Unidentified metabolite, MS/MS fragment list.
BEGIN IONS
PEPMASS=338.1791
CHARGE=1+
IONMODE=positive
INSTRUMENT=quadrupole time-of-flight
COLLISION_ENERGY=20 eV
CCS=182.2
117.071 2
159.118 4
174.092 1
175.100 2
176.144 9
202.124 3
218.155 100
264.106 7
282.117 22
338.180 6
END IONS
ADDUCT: [M+H]+
PRECURSOR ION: C18H28NO3S+
FRAGMENTS: 282.117 C14H20NO3S+, 264.106 C14H18NO2S+, 218.155 C14H20NO+, 176.144 C12H18N+, 159.118 C12H15+
FORMULA: C18H27NO3S
GROUPS: amide, benzene ring
SMILES: C(=O)(CS(=O)(=O)C(C)(C)C)N1CCc2ccccc2C1CCC
